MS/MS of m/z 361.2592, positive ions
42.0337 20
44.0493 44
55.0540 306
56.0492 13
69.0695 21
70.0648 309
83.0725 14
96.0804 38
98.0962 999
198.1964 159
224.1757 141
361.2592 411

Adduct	[M+H]+
Formula	C20H32N4O2
Precursor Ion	C20H33N4O2+
Fragments	224.1757 C12H22N3O+; 198.1964 C11H24N3+; 98.0962 C6H12N+; 70.0648 C4H8N+; 55.0540 C4H7+
Rdbe	7
Smiles	C1CN(C2CCN(C)CC2)CCC1NC(=O)Nc1cccc(COC)c1
Instrument	Orbitrap ID-X
Collision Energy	merged NCE 20/30/60
